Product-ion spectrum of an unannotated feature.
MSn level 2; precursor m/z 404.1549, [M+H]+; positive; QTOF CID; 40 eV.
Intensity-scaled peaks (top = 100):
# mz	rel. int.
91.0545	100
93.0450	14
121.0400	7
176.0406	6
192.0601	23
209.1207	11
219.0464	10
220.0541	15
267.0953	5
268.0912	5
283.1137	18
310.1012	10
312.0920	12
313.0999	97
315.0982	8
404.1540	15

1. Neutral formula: C22H21N5OS
2. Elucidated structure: Cc1cnc(C(=O)Nc2nc(-c3cc(C)n(Cc4ccccc4)c3C)cs2)cn1
